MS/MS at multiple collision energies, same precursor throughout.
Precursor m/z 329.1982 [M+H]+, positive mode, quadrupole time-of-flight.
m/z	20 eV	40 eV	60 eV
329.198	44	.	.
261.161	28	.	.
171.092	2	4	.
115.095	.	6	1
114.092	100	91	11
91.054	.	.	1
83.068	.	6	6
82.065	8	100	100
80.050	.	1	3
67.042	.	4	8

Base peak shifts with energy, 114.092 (C6H12NO+) first, then 82.065 (C5H8N+) at the top of the ramp.
Question: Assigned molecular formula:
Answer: C18H24N4O2
Question: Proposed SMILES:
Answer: n1(Cc2ccc(CNC(=O)C3CC(OC)CN3C)cc2)cccn1
